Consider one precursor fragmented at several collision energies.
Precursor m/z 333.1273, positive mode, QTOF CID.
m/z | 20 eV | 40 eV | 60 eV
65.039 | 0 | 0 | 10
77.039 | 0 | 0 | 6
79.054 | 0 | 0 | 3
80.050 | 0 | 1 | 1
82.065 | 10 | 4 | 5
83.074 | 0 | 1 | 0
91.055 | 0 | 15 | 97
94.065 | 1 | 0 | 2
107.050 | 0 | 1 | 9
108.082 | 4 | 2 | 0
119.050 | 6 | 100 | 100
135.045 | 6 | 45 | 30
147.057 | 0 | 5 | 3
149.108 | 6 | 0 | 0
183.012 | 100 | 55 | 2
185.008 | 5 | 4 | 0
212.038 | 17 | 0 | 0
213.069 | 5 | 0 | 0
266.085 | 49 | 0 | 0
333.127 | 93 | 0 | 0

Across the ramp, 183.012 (C8H7O3S+) is the base peak at the low end and 119.050 (C8H7O+) at the high end.
By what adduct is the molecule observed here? [M+H]+
Main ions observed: 266.085 C13H16NO3S+; 212.038 C9H10NO3S+; 183.012 C8H7O3S+; 119.050 C8H7O+; 91.055 C7H7+
Top-ranked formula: C17H20N2O3S
In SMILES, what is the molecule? c1ccn(C2CCN(S(=O)(=O)c3ccc4c(c3)CCO4)CC2)c1
